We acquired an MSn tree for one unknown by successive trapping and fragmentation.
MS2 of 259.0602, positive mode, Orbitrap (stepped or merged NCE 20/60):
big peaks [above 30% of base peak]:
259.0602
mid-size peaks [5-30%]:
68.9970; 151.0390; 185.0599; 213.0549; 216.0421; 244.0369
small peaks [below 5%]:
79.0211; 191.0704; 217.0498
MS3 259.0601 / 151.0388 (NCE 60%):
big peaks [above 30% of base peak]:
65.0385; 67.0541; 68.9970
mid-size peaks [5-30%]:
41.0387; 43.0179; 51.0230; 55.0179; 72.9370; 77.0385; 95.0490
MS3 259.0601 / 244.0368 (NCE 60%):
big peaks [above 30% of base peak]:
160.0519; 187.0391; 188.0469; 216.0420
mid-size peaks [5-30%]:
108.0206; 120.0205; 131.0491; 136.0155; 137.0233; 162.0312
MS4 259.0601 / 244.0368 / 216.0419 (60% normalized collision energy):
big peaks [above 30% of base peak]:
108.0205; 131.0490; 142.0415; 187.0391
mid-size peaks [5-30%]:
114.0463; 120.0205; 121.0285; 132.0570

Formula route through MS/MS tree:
C14H11O5+, minus CH3 gives C13H8O5+, minus CO gives C12H8O4+
- Which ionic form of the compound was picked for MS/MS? [M+H]+
- So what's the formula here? C14H10O5
- Compound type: 1-benzopyrans
- NP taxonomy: Polyketides / Xanthones
- Connectivity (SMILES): Cc1cc(O)cc2oc3cc(O)cc(O)c3c(=O)c12
- Assigned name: Norlichexanthone
- Which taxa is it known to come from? Penicillium griseofulvum, Penicillium concentricum and 1 more
